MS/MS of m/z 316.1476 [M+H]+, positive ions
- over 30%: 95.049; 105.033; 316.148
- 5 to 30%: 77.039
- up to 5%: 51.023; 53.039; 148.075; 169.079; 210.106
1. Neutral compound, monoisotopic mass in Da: 315.1405
2. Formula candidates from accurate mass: C17H21N3OS (-0.7 ppm), C11H24Cl2FN5 (+3.3 ppm), C19H22ClNO (+4.2 ppm); 15 CHNOPSFCl formulas within 5 ppm
3. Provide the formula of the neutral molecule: C17H21N3OS
4. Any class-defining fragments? 105.033 = benzoyl; 77.039 = phenyl
5. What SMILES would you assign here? CC(C)c1cnc(N2CCN(C(=O)c3ccccc3)CC2)s1
6. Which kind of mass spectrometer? Orbitrap ID-X
7. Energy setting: merged NCE 20/30/60
